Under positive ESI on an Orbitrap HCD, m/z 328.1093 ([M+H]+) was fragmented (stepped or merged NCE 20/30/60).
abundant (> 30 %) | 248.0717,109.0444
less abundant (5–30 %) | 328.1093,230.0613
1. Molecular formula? C17H14FN3O3
2. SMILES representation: O=C(Nc1cc(C)on1)c1cccn(Cc2ccccc2F)c1=O
